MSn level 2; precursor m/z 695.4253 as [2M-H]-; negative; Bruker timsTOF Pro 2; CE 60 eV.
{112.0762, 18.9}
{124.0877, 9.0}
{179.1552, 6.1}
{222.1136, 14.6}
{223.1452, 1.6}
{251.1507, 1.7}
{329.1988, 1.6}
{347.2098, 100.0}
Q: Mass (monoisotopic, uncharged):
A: 348.2161
Q: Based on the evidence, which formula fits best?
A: C18H28N4O3
Q: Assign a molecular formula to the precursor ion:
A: C36H55N8O6-
Q: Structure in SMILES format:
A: CC(C)(C)c1cn(C2CC(C(=O)O)CC2NC(=O)C2CCCC2)nn1
